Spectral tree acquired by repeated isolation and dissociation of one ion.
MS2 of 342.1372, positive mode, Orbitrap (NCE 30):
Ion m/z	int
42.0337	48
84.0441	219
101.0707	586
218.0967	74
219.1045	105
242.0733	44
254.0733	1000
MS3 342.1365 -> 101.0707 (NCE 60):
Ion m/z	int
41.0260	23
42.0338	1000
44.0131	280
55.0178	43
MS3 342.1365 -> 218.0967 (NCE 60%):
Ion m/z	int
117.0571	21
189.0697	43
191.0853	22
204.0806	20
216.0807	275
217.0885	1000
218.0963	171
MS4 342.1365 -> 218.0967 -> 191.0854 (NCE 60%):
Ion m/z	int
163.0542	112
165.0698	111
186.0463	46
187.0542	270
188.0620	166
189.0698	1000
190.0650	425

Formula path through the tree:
C19H21ClN3O+ -(C15H12ClN)-> C4H9N2O+
C19H21ClN3O+ -(C3H9ClN2O)-> C16H12N+ -(CHN)-> C15H11+
1. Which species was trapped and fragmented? [M+H]+
2. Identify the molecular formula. C19H20ClN3O
3. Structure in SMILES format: c1ccc(Cl)c(C(CNCCC(N)=O)c2c[nH]c3ccccc23)c1
